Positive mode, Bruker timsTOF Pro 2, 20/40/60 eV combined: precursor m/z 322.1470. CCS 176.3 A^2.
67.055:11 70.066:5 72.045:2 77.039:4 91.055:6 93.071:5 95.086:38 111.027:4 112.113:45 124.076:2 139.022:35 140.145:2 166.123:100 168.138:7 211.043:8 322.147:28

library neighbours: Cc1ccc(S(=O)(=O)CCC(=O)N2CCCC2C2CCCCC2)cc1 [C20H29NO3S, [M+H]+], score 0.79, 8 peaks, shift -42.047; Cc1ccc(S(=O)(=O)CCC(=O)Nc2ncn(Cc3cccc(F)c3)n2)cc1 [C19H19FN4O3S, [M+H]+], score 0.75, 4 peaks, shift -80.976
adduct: [M+H]+
neutral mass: 321.1399
candidate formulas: C17H23NO3S (-0.4 ppm), C10H17F6N5 (+2.8 ppm), C14H24FNO4S (-4.0 ppm), C13H22F2N3O2P (-6.4 ppm), C14H25Cl2N3O (+7.0 ppm); 33 CHNOPSFCl formulas within 10 ppm
formula: C17H23NO3S
precursor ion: C17H24NO3S+
fragments: 211.043 C10H11O3S+, 168.138 C10H18NO+, 166.123 C10H16NO+, 139.022 C7H7OS+, 112.113 C7H14N+, 95.086 C7H11+, 91.055 C7H7+, 67.055 C5H7+
groups: amide, sulfone, benzene ring
smiles: C1(C(NC(=O)CCS(=O)(=O)c2ccc(C)cc2)C2CC2)CC1
